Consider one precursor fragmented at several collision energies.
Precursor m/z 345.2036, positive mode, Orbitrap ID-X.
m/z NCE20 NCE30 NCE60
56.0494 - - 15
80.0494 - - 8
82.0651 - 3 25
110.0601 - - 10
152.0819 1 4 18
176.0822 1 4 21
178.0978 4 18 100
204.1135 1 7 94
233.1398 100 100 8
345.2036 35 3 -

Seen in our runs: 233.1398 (C12H17N4O+) tops the low-energy scan, 178.0978 (C9H12N3O+) tops the high-energy scan.
{"adduct": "[M+H]+", "fragments": "233.1398 C12H17N4O+, 204.1135 C11H14N3O+, 178.0978 C9H12N3O+, 176.0822 C9H10N3O+, 152.0819 C7H10N3O+, 82.0651 C5H8N+, 56.0494 C3H6N+", "formula": "C17H24N6O2", "smiles": "CC(C)c1noc(CN2CCN(c3nc(C4CC4)cc(=O)[nH]3)CC2)n1"}
